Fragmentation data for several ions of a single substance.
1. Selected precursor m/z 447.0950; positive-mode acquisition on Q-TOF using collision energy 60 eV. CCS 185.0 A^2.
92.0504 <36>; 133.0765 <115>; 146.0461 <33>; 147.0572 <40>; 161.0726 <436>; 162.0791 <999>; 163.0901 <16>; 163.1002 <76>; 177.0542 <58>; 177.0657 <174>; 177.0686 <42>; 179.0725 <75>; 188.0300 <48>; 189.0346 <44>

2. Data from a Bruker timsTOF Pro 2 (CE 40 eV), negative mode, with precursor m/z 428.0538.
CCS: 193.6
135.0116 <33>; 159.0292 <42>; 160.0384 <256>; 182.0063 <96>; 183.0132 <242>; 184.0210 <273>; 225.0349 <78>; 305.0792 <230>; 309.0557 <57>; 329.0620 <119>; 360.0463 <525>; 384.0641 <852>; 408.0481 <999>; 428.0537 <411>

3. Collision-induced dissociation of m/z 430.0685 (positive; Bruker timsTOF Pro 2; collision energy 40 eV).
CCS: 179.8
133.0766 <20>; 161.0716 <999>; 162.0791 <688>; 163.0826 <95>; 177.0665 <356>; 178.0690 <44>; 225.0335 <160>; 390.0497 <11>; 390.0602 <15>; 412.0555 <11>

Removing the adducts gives 429.0612 from 447.0950 as [M+NH4]+; 429.0611 from 428.0538 as [M-H]-; 429.0612 from 430.0685 as [M+H]+.
FORMULA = C17H14F3N3O5S
FRAGMENTS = from the [M+H]+ precursor, 162.0791 C9H10N2O+
SMILES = Cn1c(=O)n(C)c2cc(S(=O)(=O)Nc3ccc(C(=O)O)c(C(F)(F)F)c3)ccc21
